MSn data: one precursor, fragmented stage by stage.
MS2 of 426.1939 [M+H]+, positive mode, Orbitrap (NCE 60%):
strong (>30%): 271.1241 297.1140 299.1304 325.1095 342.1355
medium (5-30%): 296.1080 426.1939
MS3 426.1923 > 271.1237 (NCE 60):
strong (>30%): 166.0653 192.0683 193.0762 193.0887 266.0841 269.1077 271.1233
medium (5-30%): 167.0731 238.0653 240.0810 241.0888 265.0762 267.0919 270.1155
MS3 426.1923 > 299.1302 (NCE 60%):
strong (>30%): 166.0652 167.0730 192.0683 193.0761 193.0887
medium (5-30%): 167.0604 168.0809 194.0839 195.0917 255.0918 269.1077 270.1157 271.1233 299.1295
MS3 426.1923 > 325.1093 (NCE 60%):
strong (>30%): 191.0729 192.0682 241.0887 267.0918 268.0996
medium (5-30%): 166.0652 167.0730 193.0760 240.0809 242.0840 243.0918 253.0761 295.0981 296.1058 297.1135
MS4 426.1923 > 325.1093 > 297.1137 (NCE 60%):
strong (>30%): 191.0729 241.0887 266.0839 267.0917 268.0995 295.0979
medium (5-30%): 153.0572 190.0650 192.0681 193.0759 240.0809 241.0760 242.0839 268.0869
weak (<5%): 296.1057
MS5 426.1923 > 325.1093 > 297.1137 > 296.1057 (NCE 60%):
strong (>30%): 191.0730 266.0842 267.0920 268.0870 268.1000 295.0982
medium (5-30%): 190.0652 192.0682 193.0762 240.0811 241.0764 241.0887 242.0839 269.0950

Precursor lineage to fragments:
C25H24N5O2+ -(C6H9NO2)-> C19H15N4+
C25H24N5O2+ -(C5H11NO)-> C20H13N4O+ -(CO)-> C19H13N4+ -(H)-> C19H12N4+
Determine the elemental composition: C25H23N5O2. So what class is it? Phenylpyridines. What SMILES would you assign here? O=C(NC1CCOCC1)c1ccc(-c2cc(-c3cn[nH]c3-c3ccccn3)ccn2)cc1.
